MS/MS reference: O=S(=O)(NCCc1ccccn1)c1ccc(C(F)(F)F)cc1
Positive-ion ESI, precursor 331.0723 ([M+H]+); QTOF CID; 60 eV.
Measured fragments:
78.0341, int 49.9 <C5H4N+>
92.0497, int 6.4 <C6H6N+>
93.0575, int 45.2 <C6H7N+>
94.0648, int 16.0 <C6H8N+>
95.0296, int 5.5
106.0653, int 80.4 <C7H8N+>
119.0608, int 26.6 <C7H7N2+>
145.0265, int 100.0 <C7H4F3+>
